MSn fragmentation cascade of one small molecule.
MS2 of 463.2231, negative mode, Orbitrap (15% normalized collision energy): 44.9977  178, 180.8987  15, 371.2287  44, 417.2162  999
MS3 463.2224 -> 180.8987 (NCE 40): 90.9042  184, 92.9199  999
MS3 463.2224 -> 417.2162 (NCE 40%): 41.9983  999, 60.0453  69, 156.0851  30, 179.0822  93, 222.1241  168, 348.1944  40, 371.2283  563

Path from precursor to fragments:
C19H35N4O7S- -(CH2O2)-> C18H33N4O5S-
1. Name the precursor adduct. [M+HCOO]-
2. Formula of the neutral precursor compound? C18H34N4O5S
3. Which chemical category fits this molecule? Organoheterocyclic compounds > Biotin and derivatives
4. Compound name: Biotin-PEG3-Amine
5. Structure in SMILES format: C(CCCC(=O)NCCOCCOCCOCCN)C1SCC2NC(=O)NC21
